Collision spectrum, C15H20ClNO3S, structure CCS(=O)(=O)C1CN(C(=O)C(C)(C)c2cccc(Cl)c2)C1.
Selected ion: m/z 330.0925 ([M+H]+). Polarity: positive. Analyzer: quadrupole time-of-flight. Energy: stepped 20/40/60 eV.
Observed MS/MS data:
> 30 %: 125.0156	150.0588	153.0470
5–30 %: 330.0922
≤ 5 %: 89.0387
CCS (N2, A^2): 174.3
